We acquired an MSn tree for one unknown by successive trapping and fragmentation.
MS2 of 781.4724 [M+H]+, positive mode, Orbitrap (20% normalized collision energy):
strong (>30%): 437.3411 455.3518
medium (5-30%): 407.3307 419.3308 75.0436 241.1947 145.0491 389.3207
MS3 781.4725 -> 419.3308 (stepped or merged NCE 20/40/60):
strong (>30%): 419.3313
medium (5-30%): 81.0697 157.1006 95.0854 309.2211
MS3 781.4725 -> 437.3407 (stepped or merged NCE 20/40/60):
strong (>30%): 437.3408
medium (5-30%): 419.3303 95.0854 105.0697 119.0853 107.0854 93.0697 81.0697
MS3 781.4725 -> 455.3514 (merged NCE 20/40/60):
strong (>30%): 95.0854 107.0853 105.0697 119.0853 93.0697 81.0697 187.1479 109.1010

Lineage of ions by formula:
C42H69O13+ -(C12H26O12)-> C30H43O+
C42H69O13+ -(C12H24O11)-> C30H45O2+
C42H69O13+ -(C12H22O10)-> C30H47O3+
What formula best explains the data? C42H68O13. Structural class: Prenol lipids. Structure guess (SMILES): CC1OC(OC2CCC3(C)C(CCC4(C)C3C=CC3=C5CC(C)(C)CCC5(CO)C(O)CC34C)C2(C)CO)C(O)C(OC2OC(CO)C(O)C(O)C2O)C1O. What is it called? saikosaponin B.
